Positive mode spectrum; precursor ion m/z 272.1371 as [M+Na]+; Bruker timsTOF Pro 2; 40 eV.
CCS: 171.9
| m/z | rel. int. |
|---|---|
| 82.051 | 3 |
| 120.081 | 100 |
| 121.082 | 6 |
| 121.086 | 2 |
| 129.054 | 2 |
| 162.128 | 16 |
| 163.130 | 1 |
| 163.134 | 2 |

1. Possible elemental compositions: C13H19N3O2 (+0.6 ppm), C10H20FN3O3 (-4.0 ppm), C8H20ClN7 (+4.0 ppm), C12H24ClNO2 (-6.7 ppm); 5 CHNOPSFCl formulas within 10 ppm
2. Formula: C13H19N3O2
3. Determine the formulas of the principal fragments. 162.128 C11H16N+; 120.081 C8H10N+; 82.051 C2H7N2Na+
4. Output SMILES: Cc1ccccc1N(CC(=O)NC(N)=O)C(C)C
